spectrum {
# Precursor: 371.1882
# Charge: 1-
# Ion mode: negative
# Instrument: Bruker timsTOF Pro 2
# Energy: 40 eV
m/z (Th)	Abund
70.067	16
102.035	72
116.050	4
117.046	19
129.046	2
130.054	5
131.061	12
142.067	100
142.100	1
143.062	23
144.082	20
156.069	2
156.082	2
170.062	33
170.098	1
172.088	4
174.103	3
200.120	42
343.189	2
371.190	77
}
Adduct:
[M-H]-
Formula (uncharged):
C23H24N4O
Compound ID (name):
2-{4-[2-(7-methyl-1H-indol-3-yl)acetyl]-1,4-diazepan-1-yl}benzonitrile
Structure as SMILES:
Cc1cccc2c(CC(=O)N3CCCN(c4ccccc4C#N)CC3)c[nH]c12
